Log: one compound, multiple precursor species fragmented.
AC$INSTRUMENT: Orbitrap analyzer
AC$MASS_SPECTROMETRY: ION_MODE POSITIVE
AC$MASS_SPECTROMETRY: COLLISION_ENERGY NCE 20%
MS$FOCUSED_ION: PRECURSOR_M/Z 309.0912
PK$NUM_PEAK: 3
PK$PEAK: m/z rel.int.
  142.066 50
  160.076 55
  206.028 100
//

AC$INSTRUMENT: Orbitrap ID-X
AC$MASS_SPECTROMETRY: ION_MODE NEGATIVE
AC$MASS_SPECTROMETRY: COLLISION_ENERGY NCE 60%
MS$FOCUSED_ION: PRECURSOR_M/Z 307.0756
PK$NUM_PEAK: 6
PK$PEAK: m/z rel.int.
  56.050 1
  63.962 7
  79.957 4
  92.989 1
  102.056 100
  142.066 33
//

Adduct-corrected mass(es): 308.0839 from 309.0912 as [M+H]+; 308.0829 from 307.0756 as [M-H]-.
1. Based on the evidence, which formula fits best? C14H16N2O4S
2. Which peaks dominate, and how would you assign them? from the [M-H]- precursor, 142.066 C10H8N-; 102.056 C4H8NO2-; 79.957 O3S-; 63.962 O2S-
3. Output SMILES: CC(C(=O)O)N(C)S(=O)(=O)Cc1cccc2cccnc12
